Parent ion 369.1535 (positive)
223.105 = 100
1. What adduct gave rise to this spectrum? [M+H]+
2. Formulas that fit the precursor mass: C17H19F3N4O2 (+0.6 ppm), C13H29N4O2PS2 (-2.0 ppm), C9H23F3N6O4S (+2.3 ppm); 46 CHNOPSFCl formulas within 5 ppm
3. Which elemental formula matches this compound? C17H19F3N4O2
4. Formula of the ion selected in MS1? C17H20F3N4O2+
5. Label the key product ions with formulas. 223.105 C9H14F3N2O+
6. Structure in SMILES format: O=C(CN1CCCCC1c1nc(-c2ccccc2)no1)NCC(F)(F)F
7. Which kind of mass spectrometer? Orbitrap ID-X
8. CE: NCE 20%
